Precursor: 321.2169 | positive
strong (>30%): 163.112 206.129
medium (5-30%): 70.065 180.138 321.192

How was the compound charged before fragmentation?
[M+H]+
Mass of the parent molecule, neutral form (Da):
320.2100
Which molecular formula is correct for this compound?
C18H28N2O3
Write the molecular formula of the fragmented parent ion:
C18H29N2O3+
Which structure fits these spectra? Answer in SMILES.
Cc1cc2c(o1)CC(C)(C)CC2NC(=O)NC1CCC(O)CC1
Instrument:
Orbitrap ID-X
Collision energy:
NCE 30%
